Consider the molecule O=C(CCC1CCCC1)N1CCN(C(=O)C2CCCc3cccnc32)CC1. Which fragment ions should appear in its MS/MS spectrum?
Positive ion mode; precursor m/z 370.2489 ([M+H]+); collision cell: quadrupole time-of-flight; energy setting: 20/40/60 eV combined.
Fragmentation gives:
87.0918(6)  117.0578(17)  130.0657(4)  132.0813(57)  160.0765(25)  211.1813(3)  246.1607(10)  370.2505(100)
Ion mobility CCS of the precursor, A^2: 188.2
